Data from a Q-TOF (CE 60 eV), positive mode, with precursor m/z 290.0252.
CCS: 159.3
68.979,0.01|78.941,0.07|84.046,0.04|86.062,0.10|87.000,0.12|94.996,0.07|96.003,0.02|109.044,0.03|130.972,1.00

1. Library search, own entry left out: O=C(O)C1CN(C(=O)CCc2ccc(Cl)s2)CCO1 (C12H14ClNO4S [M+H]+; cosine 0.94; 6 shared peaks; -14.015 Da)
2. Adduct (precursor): [M+H]+
3. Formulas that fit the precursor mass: C11H12ClNO4S (+1.3 ppm), C12H7F4NOS (-1.8 ppm), C8H10ClF2NO6 (+5.0 ppm), C8H9FN5O2PS (-6.7 ppm), C15H4ClN5 (+8.3 ppm); 52 CHNOPSFCl formulas within 10 ppm
4. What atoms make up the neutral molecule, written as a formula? C11H12ClNO4S
5. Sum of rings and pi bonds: 6
6. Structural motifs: carboxylic acid, amide, morpholine, thiophene, aryl chloride
7. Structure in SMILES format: O=C(O)C1CN(C(=O)Cc2ccc(Cl)s2)CCO1
